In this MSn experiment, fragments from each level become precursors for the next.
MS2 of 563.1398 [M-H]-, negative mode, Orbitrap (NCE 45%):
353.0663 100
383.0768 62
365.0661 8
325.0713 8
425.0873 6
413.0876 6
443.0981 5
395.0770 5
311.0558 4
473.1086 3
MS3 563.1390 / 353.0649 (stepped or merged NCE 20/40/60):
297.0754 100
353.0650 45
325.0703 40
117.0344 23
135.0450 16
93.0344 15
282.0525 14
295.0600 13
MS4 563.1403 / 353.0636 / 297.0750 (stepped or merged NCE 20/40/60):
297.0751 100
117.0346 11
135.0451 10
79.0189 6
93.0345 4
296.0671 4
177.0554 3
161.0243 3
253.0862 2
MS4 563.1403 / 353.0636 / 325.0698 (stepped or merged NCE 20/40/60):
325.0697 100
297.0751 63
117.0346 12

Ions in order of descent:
C26H27O14-, minus C7H14O7 gives C19H13O7-
Formula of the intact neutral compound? C26H28O14. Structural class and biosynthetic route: Shikimates and Phenylpropanoids; Flavonoids. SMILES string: C1(O)C(O)COC(c2c(O)c(C3OC(CO)C(O)C(O)C3O)c3oc(-c4ccc(O)cc4)cc(=O)c3c2O)C1O. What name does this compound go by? Vicenin-1.
